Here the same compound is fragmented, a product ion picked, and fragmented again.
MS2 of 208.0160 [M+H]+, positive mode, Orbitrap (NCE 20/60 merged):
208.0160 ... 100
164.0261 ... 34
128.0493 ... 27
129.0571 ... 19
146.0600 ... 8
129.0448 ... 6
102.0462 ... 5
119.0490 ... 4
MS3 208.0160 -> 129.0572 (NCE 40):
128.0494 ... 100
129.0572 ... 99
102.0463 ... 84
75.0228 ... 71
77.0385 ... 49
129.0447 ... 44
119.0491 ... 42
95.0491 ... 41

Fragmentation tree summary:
C10H7ClNO2+ -(CClO2)-> C9H7N+
formula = C10H6ClNO2
smiles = O=C(O)c1ccc2ncccc2c1Cl
